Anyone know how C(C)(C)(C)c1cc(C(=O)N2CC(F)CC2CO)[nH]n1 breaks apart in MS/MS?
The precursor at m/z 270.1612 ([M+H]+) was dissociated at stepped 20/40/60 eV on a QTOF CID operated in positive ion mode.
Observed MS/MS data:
- strong, 30-100%: 102.0720 [C5H9FN+]	151.0873	270.1624 [C13H21FN3O2+]
- medium, 5-30%: 95.0246	108.0687 [C6H8N2+]	136.0636 [C7H8N2O+]	252.1515 [C13H19FN3O+]
- weak, 0-5%: 80.0501	82.0656 [C5H8N+]	120.0825 [C5H11FNO+]
